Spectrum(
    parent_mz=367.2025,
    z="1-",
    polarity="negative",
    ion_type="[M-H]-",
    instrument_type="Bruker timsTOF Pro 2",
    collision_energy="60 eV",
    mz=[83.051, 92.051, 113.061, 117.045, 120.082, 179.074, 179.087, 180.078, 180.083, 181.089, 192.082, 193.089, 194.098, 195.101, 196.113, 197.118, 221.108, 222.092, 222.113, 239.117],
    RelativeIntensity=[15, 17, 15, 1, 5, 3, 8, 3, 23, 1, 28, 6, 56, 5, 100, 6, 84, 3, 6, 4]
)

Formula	C22H28N2O3
Name	2-[(2,3-dimethylphenyl)amino]-N-{[4-(hydroxymethyl)oxan-4-yl]methyl}benzamide
Smiles	C1CC(CO)(CNC(=O)c2ccccc2Nc2cccc(C)c2C)CCO1
